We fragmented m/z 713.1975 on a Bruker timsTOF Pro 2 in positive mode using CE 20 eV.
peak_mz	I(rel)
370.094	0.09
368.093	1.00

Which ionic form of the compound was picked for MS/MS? [2M+Na]+. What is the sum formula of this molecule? C18H19NO4S.
